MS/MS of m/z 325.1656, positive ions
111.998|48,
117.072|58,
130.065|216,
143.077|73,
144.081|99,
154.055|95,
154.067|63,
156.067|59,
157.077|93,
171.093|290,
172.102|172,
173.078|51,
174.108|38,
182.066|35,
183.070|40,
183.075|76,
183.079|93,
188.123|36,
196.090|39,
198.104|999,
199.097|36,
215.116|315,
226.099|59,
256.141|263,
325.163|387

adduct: [M+H]+
neutral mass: 324.1586
candidate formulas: C18H20N4O2 (-0.9 ppm), C13H21ClN8 (+1.7 ppm), C11H25FN6S2 (+5.3 ppm), C16H19F3N4 (+6.6 ppm), C14H16N10 (+7.4 ppm); 31 CHNOPSFCl formulas within 10 ppm
formula: C18H20N4O2
smiles: Cc1noc(C)c1N(C)C(=O)c1cc(N(C)C)nc2ccccc12
instrument: Bruker timsTOF Pro 2
collision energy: 20/40/60 eV combined
